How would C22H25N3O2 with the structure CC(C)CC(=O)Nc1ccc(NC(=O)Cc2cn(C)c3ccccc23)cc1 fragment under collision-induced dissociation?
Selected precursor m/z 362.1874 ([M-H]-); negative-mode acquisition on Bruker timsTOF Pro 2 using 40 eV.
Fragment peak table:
{(217.0985, 999)  (133.0408, 418)  (191.1189, 269)  (278.1303, 129)  (362.1880, 118)  (190.1104, 89)  (106.0539, 23)}
Ion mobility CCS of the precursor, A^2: 189.5
